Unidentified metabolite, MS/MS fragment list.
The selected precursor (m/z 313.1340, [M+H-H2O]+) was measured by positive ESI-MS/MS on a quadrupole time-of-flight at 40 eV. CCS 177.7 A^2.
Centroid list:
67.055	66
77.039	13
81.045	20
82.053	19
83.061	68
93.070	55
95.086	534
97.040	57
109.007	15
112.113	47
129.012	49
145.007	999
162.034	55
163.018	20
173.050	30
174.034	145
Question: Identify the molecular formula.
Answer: C13H22N4O4S
Question: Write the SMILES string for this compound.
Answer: N(CC(=O)NCC1(O)CCCCC1)S(=O)(=O)c1cnn(C)c1
Question: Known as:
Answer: N-[(1-hydroxycyclohexyl)methyl]-2-(1-methyl-1H-pyrazole-4-sulfonamido)acetamide
